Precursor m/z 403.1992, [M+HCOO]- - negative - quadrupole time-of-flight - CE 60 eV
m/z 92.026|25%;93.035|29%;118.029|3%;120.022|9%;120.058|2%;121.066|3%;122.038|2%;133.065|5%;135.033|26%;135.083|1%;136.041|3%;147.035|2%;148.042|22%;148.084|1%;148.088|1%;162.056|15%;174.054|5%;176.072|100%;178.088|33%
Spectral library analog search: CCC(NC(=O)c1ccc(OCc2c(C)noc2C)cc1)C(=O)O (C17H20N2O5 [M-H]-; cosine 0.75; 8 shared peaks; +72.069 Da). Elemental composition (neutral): C19H26N4O3. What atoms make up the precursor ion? C20H27N4O5-. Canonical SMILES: CC(C)Oc1ccc(C(=O)NCC2CC(c3nncn3C)CC2O)cc1.
